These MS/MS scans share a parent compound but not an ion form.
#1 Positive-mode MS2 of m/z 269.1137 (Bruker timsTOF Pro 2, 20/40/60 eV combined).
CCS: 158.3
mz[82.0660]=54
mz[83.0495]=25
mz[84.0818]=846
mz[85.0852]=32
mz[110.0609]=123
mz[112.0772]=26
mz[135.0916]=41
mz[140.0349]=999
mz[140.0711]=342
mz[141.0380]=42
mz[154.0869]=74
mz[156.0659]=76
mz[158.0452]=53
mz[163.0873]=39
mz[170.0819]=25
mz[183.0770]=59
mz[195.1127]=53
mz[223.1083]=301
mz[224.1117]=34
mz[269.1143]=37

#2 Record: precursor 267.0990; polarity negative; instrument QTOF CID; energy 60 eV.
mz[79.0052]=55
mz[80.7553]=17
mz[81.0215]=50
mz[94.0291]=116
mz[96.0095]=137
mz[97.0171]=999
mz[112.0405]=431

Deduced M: 268.1064 from 269.1137 as [M+H]+; 268.1063 from 267.0990 as [M-H]-.
{"formula": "C12H16N2O5", "fragments": "from the [M-H]- precursor, 112.0405 C5H6NO2-, 97.0171 C4H3NO2-, 96.0095 C4H2NO2-, 94.0291 C5H4NO-", "name": "2-{N-cyclopropyl-1-[5-(methoxymethyl)-1,2-oxazol-3-yl]formamido}propanoic acid", "smiles": "COCc1cc(C(=O)N(C2CC2)C(C)C(=O)O)no1"}
